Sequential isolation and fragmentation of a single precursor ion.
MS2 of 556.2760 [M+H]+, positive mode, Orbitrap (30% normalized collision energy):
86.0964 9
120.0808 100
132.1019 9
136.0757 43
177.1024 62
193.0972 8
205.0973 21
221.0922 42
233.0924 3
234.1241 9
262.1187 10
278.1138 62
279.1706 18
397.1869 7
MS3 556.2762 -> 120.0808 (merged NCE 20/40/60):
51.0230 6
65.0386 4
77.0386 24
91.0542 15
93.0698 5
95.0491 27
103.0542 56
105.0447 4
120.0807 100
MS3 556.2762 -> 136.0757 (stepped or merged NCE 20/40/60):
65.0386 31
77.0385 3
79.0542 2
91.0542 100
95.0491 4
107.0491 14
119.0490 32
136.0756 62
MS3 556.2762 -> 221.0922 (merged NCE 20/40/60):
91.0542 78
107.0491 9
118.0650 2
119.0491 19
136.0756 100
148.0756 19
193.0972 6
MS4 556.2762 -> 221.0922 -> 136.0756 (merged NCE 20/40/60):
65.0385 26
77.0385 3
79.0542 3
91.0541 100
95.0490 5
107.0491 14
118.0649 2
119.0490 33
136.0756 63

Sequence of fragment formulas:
C28H38N5O7+ -(C20H28N4O7)-> C8H10N+
C28H38N5O7+ -(C20H28N4O6)-> C8H10NO+
C28H38N5O7+ -(C17H25N3O4)-> C11H13N2O3+ -(C3H3NO2)-> C8H10NO+
FORMULA	C28H37N5O7
NP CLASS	Amino acids and Peptides; Small peptides
SMILES	CC(C)CC(NC(=O)C(Cc1ccccc1)NC(=O)CNC(=O)CNC(=O)C(N)Cc1ccc(O)cc1)C(=O)O
NAME	Leu-enkephalin
REPORTED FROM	Mytilus edulis
